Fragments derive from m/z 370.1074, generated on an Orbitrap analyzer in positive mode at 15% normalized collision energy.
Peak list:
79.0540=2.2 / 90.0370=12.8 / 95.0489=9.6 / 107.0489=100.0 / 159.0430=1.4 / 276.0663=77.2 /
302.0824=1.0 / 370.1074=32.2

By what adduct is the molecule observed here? [M+H]+. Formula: C18H18F3NO2S. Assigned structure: O=C(Cc1ccc(C(F)(F)F)cc1)N1CCSC(c2ccco2)CC1.
